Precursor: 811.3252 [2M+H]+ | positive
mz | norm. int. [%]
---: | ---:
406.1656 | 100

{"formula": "C24H23NO5", "precursor_ion": "C48H47N2O10+", "instrument": "Bruker timsTOF Pro 2", "collision_energy": "20 eV", "ccs": "280.4"}
